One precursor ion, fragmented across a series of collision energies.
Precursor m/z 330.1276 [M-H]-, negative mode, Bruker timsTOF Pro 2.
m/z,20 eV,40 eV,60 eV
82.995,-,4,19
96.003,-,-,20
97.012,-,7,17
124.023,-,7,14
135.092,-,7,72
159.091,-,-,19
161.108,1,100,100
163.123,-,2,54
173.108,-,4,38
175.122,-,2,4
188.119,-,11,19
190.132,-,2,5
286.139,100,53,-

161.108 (C10H13N2-) becomes the base peak at high energy, while 286.139 (C16H20N3S-) holds that role at low energy.
{"fragments": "286.139 C16H20N3S-, 188.119 C11H14N3-, 173.108 C11H13N2-, 163.123 C10H15N2-, 161.108 C10H13N2-, 159.091 C10H11N2-, 135.092 C8H11N2-, 124.023 C6H6NS-", "formula": "C17H21N3O2S", "smiles": "CC(C)(C)c1ncc2c(n1)CCN(Cc1csc(C(=O)O)c1)C2", "name": "4-({2-tert-butyl-5H,6H,7H,8H-pyrido[4,3-d]pyrimidin-6-yl}methyl)thiophene-2-carboxylic acid"}
